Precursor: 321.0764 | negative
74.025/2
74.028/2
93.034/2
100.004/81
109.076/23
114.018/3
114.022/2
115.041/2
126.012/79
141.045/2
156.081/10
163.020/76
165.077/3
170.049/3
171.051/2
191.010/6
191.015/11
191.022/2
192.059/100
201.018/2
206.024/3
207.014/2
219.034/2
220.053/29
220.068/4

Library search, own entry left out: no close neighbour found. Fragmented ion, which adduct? [M-H]-. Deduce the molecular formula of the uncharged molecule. C14H15ClN4O3. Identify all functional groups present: carboxylic acid, amide, benzene ring, aryl chloride. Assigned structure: CCCc1c(C(=O)NCC(=O)O)nnn1-c1cccc(Cl)c1. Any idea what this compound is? 2-{[1-(3-chlorophenyl)-5-propyl-1H-1,2,3-triazol-4-yl]formamido}acetic acid. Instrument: Bruker timsTOF Pro 2. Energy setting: 40 eV. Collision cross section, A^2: 174.4.
